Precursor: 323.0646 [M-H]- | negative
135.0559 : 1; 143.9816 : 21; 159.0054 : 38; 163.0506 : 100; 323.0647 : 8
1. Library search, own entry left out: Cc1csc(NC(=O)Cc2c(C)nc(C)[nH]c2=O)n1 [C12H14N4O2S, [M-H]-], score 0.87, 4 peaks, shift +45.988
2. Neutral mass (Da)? 324.0715
3. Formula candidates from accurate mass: C20H14ClFO (+0.5 ppm), C13H16N4O2S2 (+1.3 ppm), C10H12ClF3N6O (+1.7 ppm), C18H13FN2OS (-4.3 ppm); 91 CHNOPSFCl formulas within 10 ppm
4. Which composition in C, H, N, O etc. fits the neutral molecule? C13H16N4O2S2
5. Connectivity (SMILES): CSc1sc(NC(=O)Cc2c(C)nc(C)[nH]c2=O)nc1C
6. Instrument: Bruker timsTOF Pro 2
7. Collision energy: 20 eV
8. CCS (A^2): 252.8
